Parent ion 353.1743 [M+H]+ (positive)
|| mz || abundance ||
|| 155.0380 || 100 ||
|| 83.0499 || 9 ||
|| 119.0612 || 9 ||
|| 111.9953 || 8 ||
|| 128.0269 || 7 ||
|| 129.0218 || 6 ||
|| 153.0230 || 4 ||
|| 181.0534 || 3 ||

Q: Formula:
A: C17H25ClN4O2
Q: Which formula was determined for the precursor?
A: C17H26ClN4O2+
Q: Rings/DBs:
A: 7
Q: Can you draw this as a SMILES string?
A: C1CC(C(CN)C(=O)N2CCN(c3ncccc3Cl)CC2)CCO1
Q: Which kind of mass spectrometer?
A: Bruker timsTOF Pro 2
Q: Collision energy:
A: 60 eV
Q: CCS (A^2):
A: 187.6
